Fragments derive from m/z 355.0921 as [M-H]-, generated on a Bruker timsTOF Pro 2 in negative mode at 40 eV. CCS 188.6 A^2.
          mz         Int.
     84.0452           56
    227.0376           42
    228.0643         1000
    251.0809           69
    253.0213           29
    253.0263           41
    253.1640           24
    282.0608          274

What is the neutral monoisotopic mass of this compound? 356.0984. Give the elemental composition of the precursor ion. C16H14F3N2O4-. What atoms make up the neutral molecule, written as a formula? C16H15F3N2O4. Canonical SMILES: O=C(NC1(C(=O)O)CC1)c1cc(N2CCCC2=O)cc(C(F)(F)F)c1. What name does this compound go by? 1-[3-(2-oxopyrrolidin-1-yl)-5-(trifluoromethyl)benzamido]cyclopropane-1-carboxylic acid.
